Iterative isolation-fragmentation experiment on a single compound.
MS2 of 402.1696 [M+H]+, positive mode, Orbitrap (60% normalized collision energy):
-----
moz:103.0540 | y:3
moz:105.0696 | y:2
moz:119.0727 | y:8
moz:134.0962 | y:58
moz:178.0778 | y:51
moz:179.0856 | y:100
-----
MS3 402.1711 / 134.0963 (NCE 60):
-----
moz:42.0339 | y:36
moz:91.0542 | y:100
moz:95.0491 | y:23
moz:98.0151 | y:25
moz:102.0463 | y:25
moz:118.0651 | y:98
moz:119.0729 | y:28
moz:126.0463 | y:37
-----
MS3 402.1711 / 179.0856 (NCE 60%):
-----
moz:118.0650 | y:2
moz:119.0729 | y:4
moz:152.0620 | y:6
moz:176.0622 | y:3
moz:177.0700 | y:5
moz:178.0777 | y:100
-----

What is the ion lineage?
C25H24NO4+, minus C16H12O4 gives C9H12N+
C25H24NO4+, minus C11H13NO4 gives C14H11+
- Formula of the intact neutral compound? C25H23NO4
- SMILES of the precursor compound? CN(C(=O)OCC1c2ccccc2-c2ccccc21)C(Cc1ccccc1)C(=O)O
